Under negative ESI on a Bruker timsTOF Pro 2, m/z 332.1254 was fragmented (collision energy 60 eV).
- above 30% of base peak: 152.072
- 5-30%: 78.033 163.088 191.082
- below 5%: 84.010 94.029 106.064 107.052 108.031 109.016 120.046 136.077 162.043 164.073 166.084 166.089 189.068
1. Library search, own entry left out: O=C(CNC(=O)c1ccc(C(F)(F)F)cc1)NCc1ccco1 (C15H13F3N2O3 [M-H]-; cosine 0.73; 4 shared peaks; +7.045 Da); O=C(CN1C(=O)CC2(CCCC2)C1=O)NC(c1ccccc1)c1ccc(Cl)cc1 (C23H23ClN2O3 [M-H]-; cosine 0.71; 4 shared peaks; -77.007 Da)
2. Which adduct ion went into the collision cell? [M-H]-
3. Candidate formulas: C16H19N3O5 (+0.6 ppm), C11H23Cl2F2N5 (+8.5 ppm), C11H25F2N3O2S2 (-8.9 ppm), C18H21FNO2P (+9.9 ppm); 55 CHNOPSFCl formulas within 10 ppm
4. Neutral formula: C16H19N3O5
5. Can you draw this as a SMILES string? O=C(CN1C(=O)C2CCCCC2C1=O)NC(=O)NCc1ccco1
